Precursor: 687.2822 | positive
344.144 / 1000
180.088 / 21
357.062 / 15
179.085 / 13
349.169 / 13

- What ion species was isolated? [2M+H]+
- Empirical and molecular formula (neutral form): C15H22FN3O3S
- Substructure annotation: sulfonamide; urea; benzene ring; aryl fluoride
- Annotation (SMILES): Cc1ccc(CNC(=O)N2CCCN(S(C)(=O)=O)CC2)cc1F
- Instrument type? Bruker timsTOF Pro 2
- Energy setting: 20 eV
- CCS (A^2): 245.3
